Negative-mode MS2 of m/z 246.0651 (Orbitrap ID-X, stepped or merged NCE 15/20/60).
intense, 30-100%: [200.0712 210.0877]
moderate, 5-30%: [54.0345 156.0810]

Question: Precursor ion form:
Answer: [M+Cl]-
Question: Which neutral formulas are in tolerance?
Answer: C9H13N3O3 (0.0 ppm), C7H15F2N3S (+1.1 ppm)
Question: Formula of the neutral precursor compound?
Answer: C9H13N3O3
Question: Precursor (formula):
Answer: C9H13ClN3O3-
Question: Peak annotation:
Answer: 210.0877 C9H12N3O3-
Question: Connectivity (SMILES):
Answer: Cn1cc(C2OCCCC2C(=O)O)nn1
